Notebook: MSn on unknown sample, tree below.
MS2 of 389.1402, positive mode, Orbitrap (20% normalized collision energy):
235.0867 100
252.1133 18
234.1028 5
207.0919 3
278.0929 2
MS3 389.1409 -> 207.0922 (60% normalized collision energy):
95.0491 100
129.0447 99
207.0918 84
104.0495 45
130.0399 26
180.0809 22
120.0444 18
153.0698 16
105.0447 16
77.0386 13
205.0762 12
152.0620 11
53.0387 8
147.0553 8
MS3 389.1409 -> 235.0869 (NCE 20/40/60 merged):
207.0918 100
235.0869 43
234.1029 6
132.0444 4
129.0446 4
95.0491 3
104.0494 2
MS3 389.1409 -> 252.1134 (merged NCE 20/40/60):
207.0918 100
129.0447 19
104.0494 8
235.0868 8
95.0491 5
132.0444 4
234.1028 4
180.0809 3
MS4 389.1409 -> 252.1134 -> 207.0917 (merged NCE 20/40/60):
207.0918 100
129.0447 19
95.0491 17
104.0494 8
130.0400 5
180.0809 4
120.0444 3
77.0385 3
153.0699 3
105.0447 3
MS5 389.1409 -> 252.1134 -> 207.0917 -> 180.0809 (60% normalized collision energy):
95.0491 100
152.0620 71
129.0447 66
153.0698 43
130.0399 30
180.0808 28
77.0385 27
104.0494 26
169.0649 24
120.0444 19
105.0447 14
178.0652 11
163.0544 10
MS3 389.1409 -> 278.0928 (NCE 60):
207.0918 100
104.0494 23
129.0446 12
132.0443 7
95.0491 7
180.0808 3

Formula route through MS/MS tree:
C22H18FN4O2+ -(C8H7FN2O2)-> C14H11N2+
C22H18FN4O2+ -(C7H7FN2O)-> C15H11N2O+
C22H18FN4O2+ -(C7H4FNO)-> C15H14N3O+ -(CH3NO)-> C14H11N2+ -(CHN)-> C13H10N+
C22H18FN4O2+ -(C6H6FN)-> C16H12N3O2+
State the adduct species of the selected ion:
[M+H]+
Formula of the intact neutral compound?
C22H17FN4O2
Write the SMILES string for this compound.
O=C(Nc1ccccc1F)NC1N=C(c2ccccc2)c2ccccc2NC1=O
